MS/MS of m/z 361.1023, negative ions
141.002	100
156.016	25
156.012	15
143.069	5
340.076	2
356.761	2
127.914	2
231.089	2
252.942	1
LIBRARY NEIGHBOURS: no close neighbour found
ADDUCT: [M-H]-
NEUTRAL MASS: 362.1100
FORMULA: C18H19FN2O3S
PRECURSOR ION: C18H18FN2O3S-
GROUPS: amide, sulfonamide, benzene ring, piperidine, aryl fluoride
SMILES: C1(C(=O)Nc2ccccc2F)CCN(S(=O)(=O)c2ccccc2)CC1
INSTRUMENT: Bruker timsTOF Pro 2
COLLISION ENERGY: 40 eV
CCS: 205.7
